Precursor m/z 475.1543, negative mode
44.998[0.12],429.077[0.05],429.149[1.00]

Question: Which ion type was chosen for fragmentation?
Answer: [M+HCOO]-
Question: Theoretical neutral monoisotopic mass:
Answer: 430.1562
Question: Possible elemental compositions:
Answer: C22H26N2O5S (-0.3 ppm), C21H32FO2PS2 (-1.0 ppm), C22H24ClFN4O2 (-2.5 ppm); 103 CHNOPSFCl formulas within 5 ppm
Question: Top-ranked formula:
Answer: C22H26N2O5S
Question: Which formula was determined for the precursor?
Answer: C23H27N2O7S-
Question: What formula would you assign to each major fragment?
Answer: 429.149 C22H25N2O5S-
Question: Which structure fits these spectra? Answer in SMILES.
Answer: COc1ccc(C(=O)N2CCc3cc(S(=O)(=O)NC4CCCC4)ccc32)c(OC)c1
Question: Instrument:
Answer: Orbitrap ID-X
Question: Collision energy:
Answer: NCE 15%
